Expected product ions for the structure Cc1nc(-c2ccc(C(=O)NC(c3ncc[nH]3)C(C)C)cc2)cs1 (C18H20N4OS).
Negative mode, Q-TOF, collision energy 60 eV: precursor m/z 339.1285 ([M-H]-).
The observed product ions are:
• 67.029 6
• 80.038 3
• 80.053 3
• 94.041 8
• 119.062 4
• 120.070 9
• 121.076 100
• 174.038 25
CCS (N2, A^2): 193.4
